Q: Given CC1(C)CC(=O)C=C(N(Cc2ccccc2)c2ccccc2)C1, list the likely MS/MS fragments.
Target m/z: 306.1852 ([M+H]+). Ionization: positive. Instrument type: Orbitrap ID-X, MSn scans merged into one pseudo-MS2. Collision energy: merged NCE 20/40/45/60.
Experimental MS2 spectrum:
BIG PEAKS (30-100%) at m/z 65.038 [C5H5+], 91.054 [C7H7+], 306.185 [C21H24NO+].
MID-SIZE PEAKS (5-30%) at m/z 95.049 [C6H7O+], 144.044 [C9H6NO+], 159.068 [C10H9NO+], 215.131 [C14H17NO+].
SMALL PEAKS (0-5%) at m/z 51.023 [C4H3+], 63.023 [C5H3+], 77.038 [C6H5+], 117.057 [C8H7N+].
